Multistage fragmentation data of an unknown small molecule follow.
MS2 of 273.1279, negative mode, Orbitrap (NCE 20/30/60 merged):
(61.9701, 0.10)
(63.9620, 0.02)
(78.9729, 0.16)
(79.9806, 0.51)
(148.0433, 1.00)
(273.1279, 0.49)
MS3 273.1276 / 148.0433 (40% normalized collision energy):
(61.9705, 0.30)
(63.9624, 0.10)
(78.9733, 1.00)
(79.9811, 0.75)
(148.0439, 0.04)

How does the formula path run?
C12H21N2O3S-, minus C7H11NO gives C5H10NO2S-
Adduct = [M-H]-
Formula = C12H22N2O3S
Smiles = O=C(NCC1CCCC1)NS(=O)(=O)C1CCCC1
